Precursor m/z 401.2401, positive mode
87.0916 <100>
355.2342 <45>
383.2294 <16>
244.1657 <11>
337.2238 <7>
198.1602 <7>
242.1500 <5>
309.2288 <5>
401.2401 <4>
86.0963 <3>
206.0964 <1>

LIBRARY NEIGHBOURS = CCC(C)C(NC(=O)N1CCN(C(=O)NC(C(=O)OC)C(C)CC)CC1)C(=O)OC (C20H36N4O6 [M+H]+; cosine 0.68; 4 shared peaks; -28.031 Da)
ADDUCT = [M+H]+
FORMULA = C18H32N4O6
PRECURSOR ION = C18H33N4O6+
FRAGMENTS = 383.2294 C18H31N4O5+; 355.2342 C17H31N4O4+; 87.0916 C4H11N2+
SMILES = CCC(C)C(NC(=O)N1CCN(C(=O)NC(C(=O)O)C(C)CC)CC1)C(=O)O
INSTRUMENT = Orbitrap ID-X
COLLISION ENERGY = NCE 15
